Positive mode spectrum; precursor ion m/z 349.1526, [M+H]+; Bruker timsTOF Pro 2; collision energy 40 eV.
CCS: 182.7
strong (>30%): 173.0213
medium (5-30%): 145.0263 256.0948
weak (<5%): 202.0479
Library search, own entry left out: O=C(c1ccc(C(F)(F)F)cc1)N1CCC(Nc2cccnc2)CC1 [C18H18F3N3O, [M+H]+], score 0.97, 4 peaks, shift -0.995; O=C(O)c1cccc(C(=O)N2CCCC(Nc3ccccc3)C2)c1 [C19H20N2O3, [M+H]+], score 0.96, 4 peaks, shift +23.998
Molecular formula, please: C19H19F3N2O
Annotation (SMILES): O=C(c1ccc(C(F)(F)F)cc1)N1CCCC(Nc2ccccc2)C1
